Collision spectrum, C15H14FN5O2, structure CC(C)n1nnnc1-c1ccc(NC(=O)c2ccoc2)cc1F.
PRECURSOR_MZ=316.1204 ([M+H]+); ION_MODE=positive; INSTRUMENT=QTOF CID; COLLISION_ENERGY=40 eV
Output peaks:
#m/z,intensidade,atribuição
94.029,44,C5H4NO+
95.013,1000,C5H3O2+
137.051,65,
138.035,441,C7H5FNO+
150.047,107,
231.057,482,
246.068,329,
274.074,68,C12H9FN5O2+
Ion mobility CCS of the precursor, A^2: 175.1
